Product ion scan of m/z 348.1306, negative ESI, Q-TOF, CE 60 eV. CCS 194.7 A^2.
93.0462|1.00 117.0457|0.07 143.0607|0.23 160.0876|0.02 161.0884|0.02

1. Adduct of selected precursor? [M-H]-
2. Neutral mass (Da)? 349.1373
3. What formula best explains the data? C16H20FN5OS
4. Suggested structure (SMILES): Cc1nc(CN2CC(F)CC2CNC(=O)Nc2cccnc2)cs1
